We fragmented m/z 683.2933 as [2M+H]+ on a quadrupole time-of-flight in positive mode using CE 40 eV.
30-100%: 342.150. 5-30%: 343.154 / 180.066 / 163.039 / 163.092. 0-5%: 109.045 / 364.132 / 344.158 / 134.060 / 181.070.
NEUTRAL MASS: 341.1427
FORMULA: C20H20FNO3
FRAGMENTS: 342.150 C20H21FNO3+, 180.066 C9H10NO3+, 163.039 C9H7O3+
DIAGNOSTIC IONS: 109.045 = fluorobenzyl
RDBE: 11
SMILES: O=C(O)Cc1cccc(C(=O)NCC2(c3ccc(F)cc3)CCC2)c1
